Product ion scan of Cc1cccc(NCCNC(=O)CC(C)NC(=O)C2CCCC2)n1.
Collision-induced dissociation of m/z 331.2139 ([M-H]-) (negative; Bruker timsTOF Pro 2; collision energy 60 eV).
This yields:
strong (>30%): 107.0616
medium (5-30%): 112.0779 150.1009
